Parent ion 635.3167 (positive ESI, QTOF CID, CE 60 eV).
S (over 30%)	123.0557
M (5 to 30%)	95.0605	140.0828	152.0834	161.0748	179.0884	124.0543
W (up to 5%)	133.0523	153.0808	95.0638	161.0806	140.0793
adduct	[2M+H]+
formula	C17H20FN3O2
fragments	161.0748 C11H10F+; 123.0557 C6H7N2O+; 95.0605 C5H7N2+
groups	amide; benzene ring; pyrazole; aryl fluoride
smiles	Cc1cc(CC(=O)NCC2CCOC2c2ccc(F)cc2)n[nH]1
